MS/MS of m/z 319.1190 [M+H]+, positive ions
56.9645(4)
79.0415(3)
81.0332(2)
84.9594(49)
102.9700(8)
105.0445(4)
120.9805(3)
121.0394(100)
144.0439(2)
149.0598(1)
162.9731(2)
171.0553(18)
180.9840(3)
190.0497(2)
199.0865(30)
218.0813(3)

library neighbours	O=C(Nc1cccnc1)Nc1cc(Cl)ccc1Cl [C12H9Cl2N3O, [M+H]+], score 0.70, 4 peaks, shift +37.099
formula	C18H14N4O2
precursor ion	C18H15N4O2+
smiles	CCn1cc(-c2nc(-c3ccncc3)no2)c(=O)c2ccccc21
instrument	Orbitrap ID-X
collision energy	60% (normalized)
